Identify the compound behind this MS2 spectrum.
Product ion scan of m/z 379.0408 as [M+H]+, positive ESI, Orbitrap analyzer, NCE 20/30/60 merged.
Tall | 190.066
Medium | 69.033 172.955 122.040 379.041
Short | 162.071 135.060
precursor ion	C18H14Cl2FN2O2+
formula	C18H13Cl2FN2O2
groups	amide, benzene ring, aryl fluoride, aryl chloride
smiles	O=C(NCCc1coc(-c2ccc(F)cc2)n1)c1cccc(Cl)c1Cl
name	2,3-dichloro-N-{2-[2-(4-fluorophenyl)-1,3-oxazol-4-yl]ethyl}benzamide
